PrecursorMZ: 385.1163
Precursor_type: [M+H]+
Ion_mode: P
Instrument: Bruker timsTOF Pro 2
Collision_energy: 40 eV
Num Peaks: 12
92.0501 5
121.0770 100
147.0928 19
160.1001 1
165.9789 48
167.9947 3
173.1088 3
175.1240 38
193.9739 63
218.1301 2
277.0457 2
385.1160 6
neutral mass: 384.1079
precursor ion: C19H21N4OS2+
fragments: 193.9739 C8H4NOS2+; 175.1240 C11H15N2+; 173.1088 C11H13N2+; 167.9947 C7H6NS2+; 165.9789 C7H4NS2+; 147.0928 C9H11N2+; 121.0770 C7H9N2+; 92.0501 C6H6N+
formula: C19H20N4OS2
rdbe: 12
smiles: Cc1cccc(N2CCC(NC(=O)c3cnc(-c4ccsc4)s3)CC2)n1
